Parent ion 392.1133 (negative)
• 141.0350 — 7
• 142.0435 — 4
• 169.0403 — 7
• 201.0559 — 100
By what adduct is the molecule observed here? [M-H]-. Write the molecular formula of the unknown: C22H19NO6. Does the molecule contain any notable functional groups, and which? ester; amide; methoxy; benzene ring. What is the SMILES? c12ccccc1c(OCC(=O)Nc1ccc3c(c1)OCCO3)c(C(=O)OC)cc2. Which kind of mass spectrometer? Bruker timsTOF Pro 2. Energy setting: 40 eV. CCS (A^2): 193.9.
